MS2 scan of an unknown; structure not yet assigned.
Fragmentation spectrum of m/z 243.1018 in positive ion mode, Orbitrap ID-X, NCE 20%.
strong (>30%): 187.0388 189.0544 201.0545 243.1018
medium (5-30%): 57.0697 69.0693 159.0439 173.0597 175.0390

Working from [M+H-H2O]+: M = 243.1018 + 17.0033 = 260.1051 Da.
How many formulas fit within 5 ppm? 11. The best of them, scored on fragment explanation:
C7H18ClFN4O3 -0.2 ppm, 96%
C6H18FN4O4P +0.5 ppm, 96%
C15H16O4 +0.9 ppm, 96%
Result: C15H16O4 (+0.9 ppm, RDBE 8). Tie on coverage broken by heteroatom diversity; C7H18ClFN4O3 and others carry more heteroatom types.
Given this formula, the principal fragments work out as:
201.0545 C12H9O3+, loss of C3H6
189.0544 C11H9O3+, loss of C4H6
187.0388 C11H7O3+, loss of C4H8
175.0390 C10H7O3+, loss of C5H8
173.0597 C11H9O2+, loss of C4H6O
159.0439 C10H7O2+, loss of C5H8O
69.0693 C5H9+, loss of C10H6O3
Substructures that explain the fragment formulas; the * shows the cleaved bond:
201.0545 *C(*)Cc1c(OC)ccc2ccc(=O)oc12
189.0544 *Cc1c(OC)ccc2ccc(=O)oc12
187.0388 *Cc1c(OC)ccc2ccc(=O)oc12
175.0390 *c1c(OC)ccc2ccc(=O)oc12
From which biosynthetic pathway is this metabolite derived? Shikimates and Phenylpropanoids; Coumarins; Simple coumarins
Reported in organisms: Murraya gleniei, Murraya paniculata, Murraya exotica, Citrus wilsonii, among others
Identified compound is Meranzin; C15H16O4; COc1ccc2ccc(=O)oc2c1CC1OC1(C)C
